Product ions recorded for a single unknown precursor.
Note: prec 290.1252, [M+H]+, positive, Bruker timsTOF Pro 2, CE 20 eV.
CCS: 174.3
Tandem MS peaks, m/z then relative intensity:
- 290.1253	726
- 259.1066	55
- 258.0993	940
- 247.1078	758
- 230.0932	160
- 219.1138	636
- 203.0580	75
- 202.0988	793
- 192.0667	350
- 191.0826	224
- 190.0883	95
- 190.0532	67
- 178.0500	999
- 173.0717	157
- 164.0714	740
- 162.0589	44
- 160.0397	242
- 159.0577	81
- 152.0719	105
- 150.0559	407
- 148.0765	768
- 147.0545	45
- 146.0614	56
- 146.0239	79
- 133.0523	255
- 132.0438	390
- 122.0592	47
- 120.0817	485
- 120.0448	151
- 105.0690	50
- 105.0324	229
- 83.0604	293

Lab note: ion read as [M+H]+, so M = 290.1252 - 1.0073 = 289.1179 Da.
Only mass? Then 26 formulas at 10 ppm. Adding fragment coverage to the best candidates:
C13H15N5O3 +1.5 ppm, 98%
C8H18F3N5OS -1.7 ppm, 88%
C10H16FN5O4 -2.5 ppm, 81%
C11H20N3O4P -4.2 ppm, 75%
C8H16ClN9O +4.5 ppm, 94%
Highest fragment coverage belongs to C13H15N5O3, which deviates by +1.5 ppm and has RDBE 9.
The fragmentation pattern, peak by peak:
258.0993 C12H12N5O2+, loss of methanol (CH4O)
178.0500 C9H8NO3+, loss of C4H8N4
164.0714 C9H10NO2+, loss of C4H6N4O
150.0559 C8H8NO2+, loss of C5H8N4O
148.0765 C9H10NO+, loss of C4H6N4O2
132.0438 C8H6NO+, loss of C5H10N4O2
120.0817 C8H10N+, loss of C5H6N4O3
Compound: N(C(=O)Cn1nnnc1CC)c1ccc(C(=O)OC)cc1; Formula: C13H15N5O3
